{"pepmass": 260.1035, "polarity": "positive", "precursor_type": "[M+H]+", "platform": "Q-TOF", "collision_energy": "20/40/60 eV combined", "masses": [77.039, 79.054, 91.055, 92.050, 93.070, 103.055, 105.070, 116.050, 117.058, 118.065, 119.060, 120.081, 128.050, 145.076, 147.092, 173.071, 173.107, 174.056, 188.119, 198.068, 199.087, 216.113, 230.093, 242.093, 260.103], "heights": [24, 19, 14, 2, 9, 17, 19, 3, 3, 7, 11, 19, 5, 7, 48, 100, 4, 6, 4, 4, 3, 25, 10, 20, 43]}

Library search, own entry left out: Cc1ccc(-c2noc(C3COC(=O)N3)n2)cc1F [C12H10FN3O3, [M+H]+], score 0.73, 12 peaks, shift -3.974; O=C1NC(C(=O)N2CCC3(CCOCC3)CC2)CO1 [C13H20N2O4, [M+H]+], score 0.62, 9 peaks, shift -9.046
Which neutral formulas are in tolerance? C7H19Cl2N5O (-1.7 ppm), C13H13N3O3 (+2.1 ppm), C10H14FN3O4 (-2.4 ppm), C8H19FNO5P (-8.7 ppm), C6H18FN5OS2 (+9.8 ppm); 21 CHNOPSFCl formulas within 10 ppm
Empirical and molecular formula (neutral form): C13H13N3O3
Determine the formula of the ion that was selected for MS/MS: C13H14N3O3+
So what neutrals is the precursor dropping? H2O (water) to 242.093, CO2 (carbon dioxide) to 216.113
Which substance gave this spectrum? (4R)-4-[3-(4-ethylphenyl)-1,2,4-oxadiazol-5-yl]-1,3-oxazolidin-2-one
Canonical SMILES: CCc1ccc(-c2noc(C3COC(=O)N3)n2)cc1
